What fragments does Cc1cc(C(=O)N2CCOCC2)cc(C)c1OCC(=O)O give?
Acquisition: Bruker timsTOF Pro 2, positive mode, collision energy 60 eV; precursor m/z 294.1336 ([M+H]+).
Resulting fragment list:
mz	Intensity	annotation
91.055	1.00	C7H7+
149.060	0.68	C9H9O2+
120.057	0.44	C8H8O+
77.039	0.43	C6H5+
121.065	0.35	C8H9O+
119.050	0.14	C8H7O+
93.071	0.12	C7H9+
103.055	0.11	C8H7+
Collision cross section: 170.0
